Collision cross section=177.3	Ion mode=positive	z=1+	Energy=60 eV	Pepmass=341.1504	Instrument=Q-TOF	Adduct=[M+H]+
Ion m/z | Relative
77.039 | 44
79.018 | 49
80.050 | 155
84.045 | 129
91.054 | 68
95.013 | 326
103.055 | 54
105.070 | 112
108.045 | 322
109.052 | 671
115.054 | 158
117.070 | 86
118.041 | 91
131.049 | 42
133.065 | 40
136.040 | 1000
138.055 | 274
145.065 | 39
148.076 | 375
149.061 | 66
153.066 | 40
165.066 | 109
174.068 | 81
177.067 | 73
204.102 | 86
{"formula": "C19H20N2O4", "fragments": "148.076 C9H10NO+, 138.055 C7H8NO2+, 136.040 C7H6NO2+, 109.052 C6H7NO+, 108.045 C6H6NO+", "groups": "amide, benzene ring, pyridine, pyrrolidine", "smiles": "c1(C2CCCN2C(=O)c2ccc(=O)n(C)c2)cccc2c1OCCO2"}
